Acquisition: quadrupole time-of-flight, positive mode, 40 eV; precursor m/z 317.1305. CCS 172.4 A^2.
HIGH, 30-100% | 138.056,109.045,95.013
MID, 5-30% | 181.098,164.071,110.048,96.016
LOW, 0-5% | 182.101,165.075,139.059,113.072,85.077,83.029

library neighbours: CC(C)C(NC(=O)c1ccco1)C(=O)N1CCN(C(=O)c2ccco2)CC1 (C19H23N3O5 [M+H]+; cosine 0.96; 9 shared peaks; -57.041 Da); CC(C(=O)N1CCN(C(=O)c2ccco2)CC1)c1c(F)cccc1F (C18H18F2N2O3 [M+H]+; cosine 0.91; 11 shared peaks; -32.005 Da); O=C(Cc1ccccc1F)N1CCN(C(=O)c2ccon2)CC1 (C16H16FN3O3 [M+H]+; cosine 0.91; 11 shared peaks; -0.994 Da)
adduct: [M+H]+
neutral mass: 316.1223
formula: C17H17FN2O3
fragments: 109.045 C7H6F+, 95.013 C5H3O2+
smiles: O=C(Cc1ccccc1F)N1CCN(C(=O)c2ccco2)CC1
